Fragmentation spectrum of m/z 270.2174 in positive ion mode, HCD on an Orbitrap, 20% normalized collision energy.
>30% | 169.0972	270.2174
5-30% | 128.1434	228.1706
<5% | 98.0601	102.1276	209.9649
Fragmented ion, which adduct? [M+H]+. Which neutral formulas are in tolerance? C14H27N3O2 (-0.8 ppm), C7H24FN9O (+5.0 ppm). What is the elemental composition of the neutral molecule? C14H27N3O2. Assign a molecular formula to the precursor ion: C14H28N3O2+. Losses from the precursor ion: C3H6 (propene) to 228.1706. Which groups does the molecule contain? amide; lactam; tertiary amine. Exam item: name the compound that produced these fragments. pramiracetam. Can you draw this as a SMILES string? CC(C)N(CCNC(=O)CN1CCCC1=O)C(C)C.
